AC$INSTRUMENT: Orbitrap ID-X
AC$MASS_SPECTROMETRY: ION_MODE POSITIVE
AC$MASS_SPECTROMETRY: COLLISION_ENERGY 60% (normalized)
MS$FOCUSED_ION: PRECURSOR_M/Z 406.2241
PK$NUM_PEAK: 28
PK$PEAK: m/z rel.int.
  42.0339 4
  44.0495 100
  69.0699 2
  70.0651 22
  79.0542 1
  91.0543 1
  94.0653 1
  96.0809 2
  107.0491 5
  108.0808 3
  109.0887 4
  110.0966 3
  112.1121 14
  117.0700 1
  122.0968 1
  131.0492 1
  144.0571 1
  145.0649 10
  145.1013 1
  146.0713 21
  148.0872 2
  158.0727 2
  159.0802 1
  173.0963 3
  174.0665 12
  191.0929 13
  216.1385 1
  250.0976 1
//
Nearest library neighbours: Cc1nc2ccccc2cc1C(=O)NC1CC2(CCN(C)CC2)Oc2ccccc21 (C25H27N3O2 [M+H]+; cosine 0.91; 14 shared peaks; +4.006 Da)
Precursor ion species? [M+H]+
Which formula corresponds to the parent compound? C23H27N5O2
Neutral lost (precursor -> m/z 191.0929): C14H17NO
From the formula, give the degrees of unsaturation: 13
Best-matching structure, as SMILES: Cc1cc(C(=O)NC2CC3(CCN(C)CC3)Oc3ccccc32)c2c(C)[nH]nc2n1
